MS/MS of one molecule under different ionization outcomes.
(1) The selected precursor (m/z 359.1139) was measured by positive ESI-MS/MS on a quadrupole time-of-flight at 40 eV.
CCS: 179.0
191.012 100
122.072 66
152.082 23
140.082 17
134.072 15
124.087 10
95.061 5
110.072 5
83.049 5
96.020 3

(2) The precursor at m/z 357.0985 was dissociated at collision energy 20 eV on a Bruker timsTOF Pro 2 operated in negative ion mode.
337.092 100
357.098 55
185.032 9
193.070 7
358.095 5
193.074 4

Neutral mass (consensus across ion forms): 358.1066 from 359.1139 as [M+H]+, 358.1058 from 357.0985 as [M-H]-
FORMULA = C15H14F4N4O2
FRAGMENTS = from the [M+H]+ precursor, 191.012 C8H3F4O+; 152.082 C7H10N3O+; 140.082 C6H10N3O+; 124.087 C6H10N3+; 122.072 C6H8N3+
SMILES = O1CCC(CNC(=O)c2cc(C(F)(F)F)ccc2F)C1c1ncn[nH]1
